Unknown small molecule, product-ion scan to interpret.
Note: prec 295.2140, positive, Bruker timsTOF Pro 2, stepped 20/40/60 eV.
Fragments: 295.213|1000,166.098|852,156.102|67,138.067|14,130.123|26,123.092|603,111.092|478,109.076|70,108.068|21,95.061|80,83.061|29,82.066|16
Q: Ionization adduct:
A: [M+H]+
Q: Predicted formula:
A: C15H26N4O2
Q: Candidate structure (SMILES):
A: CCc1nn(C)cc1CNC(=O)N1CCOC(C)(CC)C1
Q: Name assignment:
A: 2-ethyl-N-[(3-ethyl-1-methyl-1H-pyrazol-4-yl)methyl]-2-methylmorpholine-4-carboxamide
